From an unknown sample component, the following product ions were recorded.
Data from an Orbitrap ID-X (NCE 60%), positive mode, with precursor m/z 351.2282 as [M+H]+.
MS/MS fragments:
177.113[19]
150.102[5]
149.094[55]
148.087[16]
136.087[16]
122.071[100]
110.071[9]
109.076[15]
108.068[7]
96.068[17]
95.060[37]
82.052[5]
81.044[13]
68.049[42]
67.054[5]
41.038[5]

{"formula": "C20H26N6", "smiles": "CC(C)(C)c1nc2ccccc2n1C1CN(Cc2nnc3n2CCC3)C1"}
